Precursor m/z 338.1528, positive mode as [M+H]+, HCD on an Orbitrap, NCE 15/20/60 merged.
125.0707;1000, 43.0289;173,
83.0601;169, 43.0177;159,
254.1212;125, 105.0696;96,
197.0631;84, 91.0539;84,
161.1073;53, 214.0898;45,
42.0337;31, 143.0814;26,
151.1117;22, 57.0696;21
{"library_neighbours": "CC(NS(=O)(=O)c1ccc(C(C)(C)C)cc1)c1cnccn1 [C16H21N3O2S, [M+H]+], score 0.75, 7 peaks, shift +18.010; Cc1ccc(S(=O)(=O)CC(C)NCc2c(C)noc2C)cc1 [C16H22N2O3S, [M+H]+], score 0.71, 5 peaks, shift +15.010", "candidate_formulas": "C16H23N3O3S (-1.5 ppm), C9H20FN9O2S (+3.1 ppm), C9H23N9OS2 (-3.5 ppm), C8H22ClF2N7O3 (+4.3 ppm); 23 CHNOPSFCl formulas within 5 ppm", "formula": "C16H23N3O3S", "fragments": "254.1212 C13H20NO2S+; 214.0898 C10H16NO2S+; 197.0631 C10H13O2S+; 125.0707 C6H9N2O+; 83.0601 C4H7N2+; 43.0289 CH3N2+", "smiles": "Cc1nc(C(C)(C)NS(=O)(=O)c2ccc(C(C)(C)C)cc2)no1"}
